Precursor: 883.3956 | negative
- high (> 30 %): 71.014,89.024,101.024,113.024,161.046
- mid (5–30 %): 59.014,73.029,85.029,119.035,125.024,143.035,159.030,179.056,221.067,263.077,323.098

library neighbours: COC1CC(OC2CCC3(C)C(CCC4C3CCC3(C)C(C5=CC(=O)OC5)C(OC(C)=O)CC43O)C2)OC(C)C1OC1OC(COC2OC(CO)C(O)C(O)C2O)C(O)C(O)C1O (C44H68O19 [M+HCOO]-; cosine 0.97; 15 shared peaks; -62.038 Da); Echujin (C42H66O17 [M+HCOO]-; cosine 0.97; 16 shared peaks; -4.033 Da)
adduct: [M+HCOO]-
formula: C42H62O17
fragments: 161.046 C6H9O5-; 119.035 C4H7O4-; 113.024 C5H5O3-; 101.024 C4H5O3-; 89.024 C3H5O3-; 85.029 C4H5O2-; 71.014 C3H3O2-; 59.014 C2H3O2-
diagnostic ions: 113.024 = hexuronic-acid or hexose ring fragment, 59.014 = acetate or sugar cross-ring ion
rdbe: 12
class: Carbohydrates and carbohydrate conjugates
np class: Terpenoids; Steroids
groups: lactone, alcohol, methoxy, glycoside, epoxide, steroid-type tetracycle
smiles: COC1CC(OC2CCC3(C)C(CCC45OC46CC=C(C4=CC(=O)OC4)C6(C)CCC35)C2)OC(C)C1OC1OC(COC2OC(CO)C(O)C(O)C2O)C(O)C(O)C1O
name: Dehydroadynerigenin beta-neritrioside
instrument: Orbitrap ID-X
collision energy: NCE 30%
